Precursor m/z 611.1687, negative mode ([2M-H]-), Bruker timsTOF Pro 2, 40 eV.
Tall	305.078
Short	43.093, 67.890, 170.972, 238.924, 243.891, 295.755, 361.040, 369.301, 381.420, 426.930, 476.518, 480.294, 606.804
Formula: C14H15ClN4O2
Smiles: n1nc(C2CCOC2)[nH]c1CNC(=O)c1cccc(Cl)c1
